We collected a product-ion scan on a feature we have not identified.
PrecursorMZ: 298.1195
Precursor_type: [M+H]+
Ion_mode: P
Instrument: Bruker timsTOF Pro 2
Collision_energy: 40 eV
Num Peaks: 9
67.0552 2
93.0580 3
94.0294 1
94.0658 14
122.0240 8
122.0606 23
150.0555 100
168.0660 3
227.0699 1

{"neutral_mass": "297.1113", "precursor_ion": "C16H16N3O3+", "fragments": "122.0606 C7H8NO+, 94.0658 C6H8N+", "formula": "C16H15N3O3", "rdbe": "11", "groups": "methoxy, benzene ring", "smiles": "COc1cccc(-c2noc(-c3coc(C4CCC4)n3)n2)c1", "name": "5-(2-cyclobutyl-1,3-oxazol-4-yl)-3-(3-methoxyphenyl)-1,2,4-oxadiazole"}
